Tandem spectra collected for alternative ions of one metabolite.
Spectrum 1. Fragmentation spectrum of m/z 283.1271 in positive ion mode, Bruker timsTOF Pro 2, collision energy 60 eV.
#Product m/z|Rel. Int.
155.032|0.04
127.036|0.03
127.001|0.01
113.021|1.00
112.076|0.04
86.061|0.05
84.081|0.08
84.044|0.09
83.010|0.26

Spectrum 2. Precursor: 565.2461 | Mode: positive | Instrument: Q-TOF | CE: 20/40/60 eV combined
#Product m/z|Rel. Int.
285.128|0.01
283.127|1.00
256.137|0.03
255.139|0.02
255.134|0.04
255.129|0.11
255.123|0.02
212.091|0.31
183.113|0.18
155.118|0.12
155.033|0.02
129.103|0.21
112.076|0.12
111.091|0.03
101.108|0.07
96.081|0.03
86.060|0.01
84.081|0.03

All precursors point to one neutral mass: 282.1198 from 283.1271 as [M+H]+; 282.1194 from 565.2461 as [2M+H]+.
- Formula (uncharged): C11H17F3N2O3
- Dominant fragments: from the [M+H]+ precursor, 113.021 C3H4F3O+; 86.061 C4H8NO+; 84.081 C5H10N+; 84.044 C4H6NO+; 83.010 C2H2F3+
- Predicted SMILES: CC1C(=O)NCCCN1C(=O)CCOCC(F)(F)F
